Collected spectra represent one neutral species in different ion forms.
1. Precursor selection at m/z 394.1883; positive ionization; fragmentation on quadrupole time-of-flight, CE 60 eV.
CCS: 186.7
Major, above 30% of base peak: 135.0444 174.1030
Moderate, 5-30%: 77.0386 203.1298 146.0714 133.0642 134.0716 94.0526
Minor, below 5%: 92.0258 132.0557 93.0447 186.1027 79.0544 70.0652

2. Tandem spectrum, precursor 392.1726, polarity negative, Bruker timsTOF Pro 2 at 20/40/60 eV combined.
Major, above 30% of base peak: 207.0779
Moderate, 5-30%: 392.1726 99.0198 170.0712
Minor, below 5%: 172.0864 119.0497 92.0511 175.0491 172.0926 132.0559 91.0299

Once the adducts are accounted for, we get 393.1810 from 394.1883 as [M+H]+; 393.1799 from 392.1726 as [M-H]-.
{"formula": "C21H23N5O3", "fragments": "from the [M-H]- precursor, 207.0779 C10H11N2O3-; 172.0864 C10H10N3-; 170.0712 C10H8N3-; 99.0198 C3H3N2O2-", "smiles": "C(=O)(CNC(=O)c1ccccc1OC)N1CCCC(c2nnc3ccccn23)C1"}
